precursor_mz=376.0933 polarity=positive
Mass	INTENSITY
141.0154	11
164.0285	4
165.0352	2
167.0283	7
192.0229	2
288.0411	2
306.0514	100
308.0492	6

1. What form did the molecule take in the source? [M+H]+
2. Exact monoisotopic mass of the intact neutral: 375.0853
3. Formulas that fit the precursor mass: C13H18F5N3S2 (-0.6 ppm), C18H15F2N3O2S (+1.9 ppm), C10H14FN9O4S (-3.5 ppm), C13H15F6N3OS (+5.4 ppm); 139 CHNOPSFCl formulas within 10 ppm
4. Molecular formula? C18H15F2N3O2S
5. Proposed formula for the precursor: C18H16F2N3O2S+
6. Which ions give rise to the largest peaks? 308.0492 C16H10N3O2S+; 306.0514 C14H10F2N3OS+; 141.0154 C7H3F2O+
7. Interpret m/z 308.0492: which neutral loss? C2H6F2
8. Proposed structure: O=C(Nc1ccc2nc(NC(=O)CCC)sc2c1)c1c(F)cccc1F
9. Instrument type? Bruker timsTOF Pro 2
10. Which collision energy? 40 eV
11. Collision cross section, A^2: 193.8
